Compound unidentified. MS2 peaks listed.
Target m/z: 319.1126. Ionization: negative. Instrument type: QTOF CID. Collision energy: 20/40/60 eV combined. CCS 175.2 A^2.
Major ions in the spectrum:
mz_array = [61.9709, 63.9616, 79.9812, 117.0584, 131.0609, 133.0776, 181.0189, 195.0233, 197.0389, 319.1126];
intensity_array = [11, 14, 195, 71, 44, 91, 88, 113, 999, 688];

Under [M-H]-, neutral M equals 319.1126 + 1.0073 = 320.1199 Da.
53 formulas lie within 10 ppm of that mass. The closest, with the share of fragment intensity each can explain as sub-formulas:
C16H20N2O3S +1.3 ppm, 100%
C13H21FN2O4S -2.3 ppm, 95%
C10H21N6O2PS +4.5 ppm, 100%
C12H19F2N4O2P -4.7 ppm, 99%
C9H17FN8O2S +6.1 ppm, 100%
Candidate C16H20N2O3S preferred (+1.3 ppm, RDBE 8); candidates such as C10H21N6O2PS achieve the same coverage only with more heteroatom kinds.
Identify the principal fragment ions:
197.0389 C8H9N2O2S-, loss of C8H10O
195.0233 C8H7N2O2S-, loss of C8H12O
181.0189 C8H7NO2S-, loss of C8H12NO
117.0584 C8H7N-, loss of C8H12NO3S
79.9812 H2NO2S-, loss of C16H17NO
Assign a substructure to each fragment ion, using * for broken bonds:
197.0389 *N1CCc2ccc(S(N)(=O)=O)cc21
195.0233 *N1CCc2ccc(S(N)(=O)=O)cc21
181.0189 *N1CCc2ccc(S(*)(=O)=O)cc21
117.0584 *c1ccc2c(c1)N(*)CC2
So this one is 1-[2-(cyclohex-1-en-1-yl)acetyl]-2,3-dihydro-1H-indole-6-sulfonamide, C16H20N2O3S, with SMILES C1(CC(=O)N2CCc3ccc(S(N)(=O)=O)cc32)=CCCCC1.
